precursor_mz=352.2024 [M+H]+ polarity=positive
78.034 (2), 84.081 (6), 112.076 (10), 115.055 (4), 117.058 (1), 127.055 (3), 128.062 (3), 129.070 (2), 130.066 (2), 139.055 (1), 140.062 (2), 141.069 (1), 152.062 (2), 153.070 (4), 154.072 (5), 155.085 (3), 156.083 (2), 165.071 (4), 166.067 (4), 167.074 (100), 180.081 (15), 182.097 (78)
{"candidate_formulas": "C21H25N3O2 (+1.3 ppm), C13H26FN5O5 (+9.5 ppm), C18H26F5N (-9.7 ppm); 32 CHNOPSFCl formulas within 10 ppm", "formula": "C21H25N3O2", "groups": "amide; benzene ring; pyridine; piperidine", "smiles": "CC(=O)N1CCCC(C(=O)NC(C)c2ccc(-c3cccnc3)cc2)C1", "instrument": "Bruker timsTOF Pro 2", "collision_energy": "60 eV", "ccs": "187.5"}
